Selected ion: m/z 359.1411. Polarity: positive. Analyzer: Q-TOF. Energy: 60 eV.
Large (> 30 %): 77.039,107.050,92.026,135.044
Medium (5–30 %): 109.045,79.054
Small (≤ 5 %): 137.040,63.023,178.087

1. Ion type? [M+H]+
2. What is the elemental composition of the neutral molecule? C19H19FN2O4
3. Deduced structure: c1ccc(C(=O)NCCNC(=O)C2Cc3cc(F)ccc3O2)cc1OC
4. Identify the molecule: N-{2-[(5-fluoro-2,3-dihydro-1-benzofuran-2-yl)formamido]ethyl}-3-methoxybenzamide
